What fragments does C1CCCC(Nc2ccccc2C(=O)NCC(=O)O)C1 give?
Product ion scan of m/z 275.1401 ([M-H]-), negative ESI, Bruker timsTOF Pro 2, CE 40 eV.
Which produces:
{92.0508, 100}[C6H6N-]  {149.0719, 6}[C8H9N2O-]  {172.1137, 14}[C12H14N-]  {174.1286, 9}[C12H16N-]  {200.1068, 3}[C13H14NO-]  {231.1507, 7}[C14H19N2O-]
Ion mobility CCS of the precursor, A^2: 172.8
